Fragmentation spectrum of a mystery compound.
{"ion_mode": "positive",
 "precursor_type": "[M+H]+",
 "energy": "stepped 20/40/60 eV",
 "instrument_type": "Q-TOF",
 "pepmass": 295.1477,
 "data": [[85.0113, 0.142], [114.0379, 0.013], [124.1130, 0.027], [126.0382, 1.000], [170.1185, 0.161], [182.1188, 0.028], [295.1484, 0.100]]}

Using [M+H]+, the arithmetic 295.1477 - 1.0073 gives 294.1404 Da for M.
formula_candidates=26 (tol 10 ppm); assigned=C15H22N2O2S; error=+0.8 ppm; rdbe=6
With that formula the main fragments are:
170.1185 C9H16NO2+, loss of C6H7NS
126.0382 C6H8NS+, loss of C9H15NO2
Substructure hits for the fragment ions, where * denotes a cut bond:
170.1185 *N1C(C(=O)O)CC2CCCCC21
126.0382 *Cc1sc(C)nc1C
Note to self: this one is Cc1nc(C)c(CN2C(C(=O)O)CC3CCCCC32)s1, C15H22N2O2S.
